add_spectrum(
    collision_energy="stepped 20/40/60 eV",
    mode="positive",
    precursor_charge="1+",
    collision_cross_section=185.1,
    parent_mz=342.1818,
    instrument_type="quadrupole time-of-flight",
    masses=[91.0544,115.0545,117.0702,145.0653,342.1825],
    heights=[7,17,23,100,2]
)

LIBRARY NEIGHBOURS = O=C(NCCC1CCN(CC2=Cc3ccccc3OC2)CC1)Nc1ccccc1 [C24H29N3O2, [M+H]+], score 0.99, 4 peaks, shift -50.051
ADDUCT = [M+H]+
FORMULA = C19H23N3O3
DIAGNOSTIC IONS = 91.0544 = benzyl/tropylium
SMILES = Cc1noc(C(NC(=O)c2ccc3c(c2)CCC3)C2CCOCC2)n1
NAME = N-[(3-methyl-1,2,4-oxadiazol-5-yl)(oxan-4-yl)methyl]-2,3-dihydro-1H-indene-5-carboxamide
